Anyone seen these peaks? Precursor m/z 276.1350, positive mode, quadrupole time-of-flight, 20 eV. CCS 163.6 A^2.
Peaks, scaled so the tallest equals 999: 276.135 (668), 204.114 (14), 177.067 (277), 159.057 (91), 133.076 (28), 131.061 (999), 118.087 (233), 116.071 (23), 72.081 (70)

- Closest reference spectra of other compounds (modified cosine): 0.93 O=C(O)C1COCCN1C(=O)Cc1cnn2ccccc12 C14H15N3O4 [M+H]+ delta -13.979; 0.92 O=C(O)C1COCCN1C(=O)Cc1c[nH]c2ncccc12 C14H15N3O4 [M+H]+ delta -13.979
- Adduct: [M+H]+
- Candidate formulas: C9H20F3N3OS (-0.7 ppm), C14H17N3O3 (+2.7 ppm), C9H17F4N3O2 (+7.4 ppm); 17 CHNOPSFCl formulas within 10 ppm
- Which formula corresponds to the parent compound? C14H17N3O3
- In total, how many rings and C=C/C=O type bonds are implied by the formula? 8
- SMILES: CCN(C(=O)Cc1cnn2ccccc12)C(C)C(=O)O
